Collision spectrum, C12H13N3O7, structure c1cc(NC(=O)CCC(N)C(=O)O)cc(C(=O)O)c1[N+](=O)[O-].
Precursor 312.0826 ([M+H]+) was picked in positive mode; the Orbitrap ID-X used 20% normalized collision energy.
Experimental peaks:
| m/z | rel. int. | ion |
|---|---|---|
| 130.050 | 100 | C5H8NO3+ |
| 84.044 | 50 | C4H6NO+ |
| 165.029 | 15 | C7H5N2O3+ |
| 295.056 | 12 | C12H11N2O7+ |
| 266.077 | 5 | C11H12N3O5+ |
| 312.083 | 5 | C12H14N3O7+ |
| 102.055 | 3 | C4H8NO2+ |
| 249.051 | 2 | C11H9N2O5+ |
